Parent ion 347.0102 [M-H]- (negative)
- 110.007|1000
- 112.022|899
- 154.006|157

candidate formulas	C13H14ClFN2O2S2 (+1.6 ppm), C7H6F5N6O3P (+4.5 ppm), C14H15ClFO3PS (+6.5 ppm), C9HF5N8O2 (+9.2 ppm), C13H5FN4O7 (+9.3 ppm); 143 CHNOPSFCl formulas within 10 ppm
formula	C13H14ClFN2O2S2
precursor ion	C13H13ClFN2O2S2-
fragments	112.022 C5H6NS-; 110.007 C5H4NS-
rdbe	7
name	1-(5-chloro-2-fluorophenyl)-N-[2-(5-methyl-1,3-thiazol-2-yl)ethyl]methanesulfonamide
smiles	Cc1cnc(CCNS(=O)(=O)Cc2cc(Cl)ccc2F)s1
instrument	Bruker timsTOF Pro 2
collision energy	60 eV
ccs	183.8
